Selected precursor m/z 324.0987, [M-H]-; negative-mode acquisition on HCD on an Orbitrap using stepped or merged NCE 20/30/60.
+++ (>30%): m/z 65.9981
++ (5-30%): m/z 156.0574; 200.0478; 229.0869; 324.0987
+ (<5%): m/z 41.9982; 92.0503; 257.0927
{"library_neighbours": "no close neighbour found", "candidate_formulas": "C17H15N3O4 (-0.9 ppm), C11H20ClF4NO3 (-2.5 ppm), C11H24N3O2PS2 (+3.8 ppm); 29 CHNOPSFCl formulas within 5 ppm", "formula": "C17H15N3O4", "precursor_ion": "C17H14N3O4-", "diagnostic_ions": "41.9982 = cyanate", "groups": "ester; amide; nitrile; benzene ring; furan", "smiles": "CCOC(=O)c1ccc(-c2ccc(C=NNC(=O)CC#N)o2)cc1"}
